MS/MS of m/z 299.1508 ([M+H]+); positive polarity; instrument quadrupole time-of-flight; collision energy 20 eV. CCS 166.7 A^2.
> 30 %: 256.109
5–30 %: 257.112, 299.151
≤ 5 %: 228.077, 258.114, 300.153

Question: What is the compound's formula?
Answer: C16H18N4O2
Question: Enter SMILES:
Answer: CCn1nccc1NC(=O)C1CN(C)C(=O)c2ccccc21
